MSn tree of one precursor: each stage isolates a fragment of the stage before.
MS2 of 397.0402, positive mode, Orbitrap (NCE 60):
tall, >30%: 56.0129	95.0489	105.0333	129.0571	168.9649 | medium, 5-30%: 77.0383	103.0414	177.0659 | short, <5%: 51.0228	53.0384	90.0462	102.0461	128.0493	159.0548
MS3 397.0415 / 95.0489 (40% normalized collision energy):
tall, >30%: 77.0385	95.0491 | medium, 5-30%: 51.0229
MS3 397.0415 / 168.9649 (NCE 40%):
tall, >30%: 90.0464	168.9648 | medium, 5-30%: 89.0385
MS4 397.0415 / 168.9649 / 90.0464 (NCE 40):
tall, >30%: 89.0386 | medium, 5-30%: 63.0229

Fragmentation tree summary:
C17H14BrN6O+, minus C10H8N6O gives C7H6Br+, minus Br gives C7H6+
Q: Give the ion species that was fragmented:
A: [M+H]+
Q: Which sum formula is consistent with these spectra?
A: C17H13BrN6O
Q: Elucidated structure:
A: Brc1ccccc1Cc1nnn(Cc2noc(-c3ccccc3)n2)n1
